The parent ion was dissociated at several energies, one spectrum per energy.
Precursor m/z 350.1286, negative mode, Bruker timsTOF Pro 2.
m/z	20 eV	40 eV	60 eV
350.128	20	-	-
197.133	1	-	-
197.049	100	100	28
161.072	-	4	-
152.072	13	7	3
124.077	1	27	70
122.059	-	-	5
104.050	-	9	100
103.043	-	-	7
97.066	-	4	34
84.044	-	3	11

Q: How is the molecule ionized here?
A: [M-H]-
Q: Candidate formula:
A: C17H22ClN3O3
Q: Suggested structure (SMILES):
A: CN(C)C(=O)c1cc(NC(=O)CCCNC(=O)C2CC2)ccc1Cl
Q: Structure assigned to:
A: 2-chloro-5-[4-(cyclopropylformamido)butanamido]-N,N-dimethylbenzamide
